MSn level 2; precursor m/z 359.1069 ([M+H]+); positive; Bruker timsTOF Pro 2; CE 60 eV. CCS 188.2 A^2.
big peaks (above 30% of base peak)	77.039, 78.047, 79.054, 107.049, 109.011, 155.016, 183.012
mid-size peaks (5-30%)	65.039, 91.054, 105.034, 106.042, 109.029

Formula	C18H18N2O4S
Smiles	C(=O)(Nc1cccc(OCCCC#N)c1)c1cccc(S(C)(=O)=O)c1
